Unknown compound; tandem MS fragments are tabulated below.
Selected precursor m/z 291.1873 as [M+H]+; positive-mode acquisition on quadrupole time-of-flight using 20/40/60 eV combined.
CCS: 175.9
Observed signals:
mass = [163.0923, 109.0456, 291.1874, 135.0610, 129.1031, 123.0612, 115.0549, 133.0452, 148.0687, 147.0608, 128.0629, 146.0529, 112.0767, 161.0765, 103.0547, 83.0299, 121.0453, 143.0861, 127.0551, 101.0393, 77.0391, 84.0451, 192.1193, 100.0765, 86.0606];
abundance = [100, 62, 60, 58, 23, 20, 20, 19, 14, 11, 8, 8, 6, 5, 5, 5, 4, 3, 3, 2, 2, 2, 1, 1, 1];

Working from [M+H]+: M = 291.1873 - 1.0073 = 290.1800 Da.
Formula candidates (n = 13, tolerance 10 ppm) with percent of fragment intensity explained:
C19H27Cl -0.4 ppm, 11%
C17H23FN2O +2.0 ppm, 98%
C7H21F3N8O +3.4 ppm, 13%
C20H22N2 +5.9 ppm, 11%
C10H20F2N8 +7.3 ppm, 58%
C17H23FN2O explains m/z 129.1031 as C6H13N2O+, a fragment for which C10H20F2N8 has no subformula.
Since C17H23FN2O explains more fragment intensity than any rival, it was chosen (+2.0 ppm, RDBE 7).
Major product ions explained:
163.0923 C11H12F+, loss of C6H12N2O
148.0687 C10H9F+, loss of C7H15N2O
147.0608 C10H8F+, loss of C7H16N2O
146.0529 C10H7F+, loss of C7H17N2O
135.0610 C9H8F+, loss of C8H16N2O
133.0452 C9H6F+, loss of C8H18N2O
129.1031 C6H13N2O+, loss of C11H11F
123.0612 C8H8F+, loss of C9H16N2O
109.0456 C7H6F+, loss of C10H18N2O; fluorobenzyl
Everything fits CC1(c2ccc(F)cc2)CC(NCCC2CCC(=O)N2)C1, a C17H23FN2O molecule.
